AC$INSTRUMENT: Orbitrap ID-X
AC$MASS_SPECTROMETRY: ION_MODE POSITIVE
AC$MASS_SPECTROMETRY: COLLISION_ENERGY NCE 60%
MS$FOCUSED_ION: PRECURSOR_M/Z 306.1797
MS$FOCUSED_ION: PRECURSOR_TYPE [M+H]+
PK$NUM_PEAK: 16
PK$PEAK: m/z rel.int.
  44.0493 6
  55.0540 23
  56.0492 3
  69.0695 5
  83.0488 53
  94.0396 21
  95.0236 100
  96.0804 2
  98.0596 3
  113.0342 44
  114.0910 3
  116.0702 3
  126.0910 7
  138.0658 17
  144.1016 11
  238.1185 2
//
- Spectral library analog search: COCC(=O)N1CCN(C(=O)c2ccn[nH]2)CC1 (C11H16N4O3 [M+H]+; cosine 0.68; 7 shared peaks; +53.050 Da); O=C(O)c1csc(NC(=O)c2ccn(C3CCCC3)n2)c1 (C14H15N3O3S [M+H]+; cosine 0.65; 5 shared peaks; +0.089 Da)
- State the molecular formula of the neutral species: C16H23N3O3
- Report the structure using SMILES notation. O=C(c1ccnn1C1CCCC1)N1CCOCC12CCOC2
